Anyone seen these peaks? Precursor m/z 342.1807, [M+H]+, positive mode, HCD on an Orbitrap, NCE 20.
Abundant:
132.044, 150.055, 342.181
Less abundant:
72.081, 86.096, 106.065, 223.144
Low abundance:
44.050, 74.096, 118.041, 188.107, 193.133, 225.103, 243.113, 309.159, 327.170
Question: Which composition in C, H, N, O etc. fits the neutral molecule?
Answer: C19H23N3O3
Question: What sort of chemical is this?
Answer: N-phenylureas
Question: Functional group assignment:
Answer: amide, urea, benzene ring
Question: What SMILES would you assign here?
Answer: CCCCN(Cc1ccc(C(=O)NO)cc1)C(=O)Nc1ccccc1
Question: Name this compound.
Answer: Nexturastat A
